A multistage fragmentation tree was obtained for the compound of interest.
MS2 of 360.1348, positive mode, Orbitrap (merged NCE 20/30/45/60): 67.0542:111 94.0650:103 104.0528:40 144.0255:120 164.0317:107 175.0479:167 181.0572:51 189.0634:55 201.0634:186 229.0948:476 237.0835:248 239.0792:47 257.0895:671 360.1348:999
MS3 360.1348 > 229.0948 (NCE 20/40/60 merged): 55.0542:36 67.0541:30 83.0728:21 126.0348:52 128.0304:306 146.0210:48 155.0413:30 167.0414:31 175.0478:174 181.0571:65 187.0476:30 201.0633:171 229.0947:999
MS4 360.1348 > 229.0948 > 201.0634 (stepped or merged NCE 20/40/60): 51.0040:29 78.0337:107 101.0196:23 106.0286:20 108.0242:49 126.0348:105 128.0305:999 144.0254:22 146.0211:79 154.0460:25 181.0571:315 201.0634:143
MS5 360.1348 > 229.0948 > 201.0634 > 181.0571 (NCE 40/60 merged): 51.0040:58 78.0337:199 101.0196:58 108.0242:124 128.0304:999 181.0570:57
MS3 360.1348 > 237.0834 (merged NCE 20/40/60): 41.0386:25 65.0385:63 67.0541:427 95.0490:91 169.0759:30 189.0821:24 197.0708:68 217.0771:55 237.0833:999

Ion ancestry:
C16H21F3N3OS+ -(C5H9NOS)-> C11H12F3N2+ -(C2H4)-> C9H8F3N2+ -(FH)-> C9H7F2N2+
C16H21F3N3OS+ -(C4H10FNS)-> C12H11F2N2O+
Ion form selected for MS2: [M+H]+. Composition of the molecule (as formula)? C16H20F3N3OS. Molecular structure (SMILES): O=C(C1CCCN(c2ncccc2C(F)(F)F)C1)N1CCSCC1.
